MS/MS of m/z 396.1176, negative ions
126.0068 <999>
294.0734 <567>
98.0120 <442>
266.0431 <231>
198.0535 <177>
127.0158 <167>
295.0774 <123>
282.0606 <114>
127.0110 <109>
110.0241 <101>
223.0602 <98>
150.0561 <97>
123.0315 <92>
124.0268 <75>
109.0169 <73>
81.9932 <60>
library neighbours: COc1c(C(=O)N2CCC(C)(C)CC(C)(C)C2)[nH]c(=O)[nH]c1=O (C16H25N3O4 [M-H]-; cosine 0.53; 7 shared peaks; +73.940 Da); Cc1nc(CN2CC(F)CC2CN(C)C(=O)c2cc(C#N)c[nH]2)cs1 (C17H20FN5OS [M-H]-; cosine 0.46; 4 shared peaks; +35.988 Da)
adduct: [M-H]-
formula: C18H18F3N3O4
name: 5-methoxy-6-{3-[3-(trifluoromethyl)phenyl]piperidine-1-carbonyl}-1,2,3,4-tetrahydropyrimidine-2,4-dione
smiles: COc1c(C(=O)N2CCCC(c3cccc(C(F)(F)F)c3)C2)[nH]c(=O)[nH]c1=O
instrument: Bruker timsTOF Pro 2
collision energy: 60 eV
ccs: 189.5
